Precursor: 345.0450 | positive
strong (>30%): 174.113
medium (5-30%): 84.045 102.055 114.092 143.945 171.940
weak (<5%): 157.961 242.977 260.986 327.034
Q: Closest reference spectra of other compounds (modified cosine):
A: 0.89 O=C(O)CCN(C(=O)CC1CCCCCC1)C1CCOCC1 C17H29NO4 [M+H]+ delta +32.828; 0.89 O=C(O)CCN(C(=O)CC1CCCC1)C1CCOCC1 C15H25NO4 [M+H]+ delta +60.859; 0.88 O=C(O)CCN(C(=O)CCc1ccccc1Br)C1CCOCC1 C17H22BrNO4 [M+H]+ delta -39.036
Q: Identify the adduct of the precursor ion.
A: [M+H]+
Q: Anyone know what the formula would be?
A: C13H17BrN2O4
Q: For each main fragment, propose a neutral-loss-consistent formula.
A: 174.113 C8H16NO3+, 171.940 C5H3BrNO+, 143.945 C4H3BrN+, 114.092 C6H12NO+, 102.055 C4H8NO2+
Q: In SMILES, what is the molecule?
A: O=C(O)CCN(C(=O)c1cc(Br)c[nH]1)C1CCOCC1
Q: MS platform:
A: Bruker timsTOF Pro 2
Q: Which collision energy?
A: stepped 20/40/60 eV
Q: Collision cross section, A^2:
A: 169.9
